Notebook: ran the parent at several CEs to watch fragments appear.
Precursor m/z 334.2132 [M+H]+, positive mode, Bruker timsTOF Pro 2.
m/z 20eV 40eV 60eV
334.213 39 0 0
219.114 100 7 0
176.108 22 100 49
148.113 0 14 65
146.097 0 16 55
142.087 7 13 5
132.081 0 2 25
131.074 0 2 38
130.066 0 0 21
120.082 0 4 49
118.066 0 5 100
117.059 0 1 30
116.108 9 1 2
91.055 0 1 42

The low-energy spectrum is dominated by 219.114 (C12H15N2O2+), the high-energy spectrum by 118.066 (C8H8N+).
FRAGMENTS	219.114 C12H15N2O2+; 176.108 C11H14NO+; 148.113 C10H14N+; 146.097 C10H12N+; 142.087 C7H12NO2+; 132.081 C9H10N+; 131.074 C9H9N+; 130.066 C9H8N+
FORMULA	C18H27N3O3
SMILES	C1CCC(CO)CN1C(=O)NCc1ccccc1N1CCOCC1
